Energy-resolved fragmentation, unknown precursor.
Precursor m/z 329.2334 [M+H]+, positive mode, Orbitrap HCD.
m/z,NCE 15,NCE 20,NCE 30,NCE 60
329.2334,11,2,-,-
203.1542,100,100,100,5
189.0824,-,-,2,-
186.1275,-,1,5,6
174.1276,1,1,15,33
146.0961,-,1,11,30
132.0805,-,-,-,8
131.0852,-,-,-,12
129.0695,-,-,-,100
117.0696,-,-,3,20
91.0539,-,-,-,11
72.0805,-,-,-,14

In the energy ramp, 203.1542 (C13H19N2+) starts as the base peak and 129.0695 (C10H9+) ends as it.
fragments: 203.1542 C13H19N2+; 174.1276 C12H16N+; 146.0961 C10H12N+; 131.0852 C10H11+; 129.0695 C10H9+; 117.0696 C9H9+; 91.0539 C7H7+; 72.0805 C4H10N+
formula: C19H28N4O
smiles: CC(c1nc(C(C)(C)C)no1)N1CC(CN)C(c2ccccc2)C1
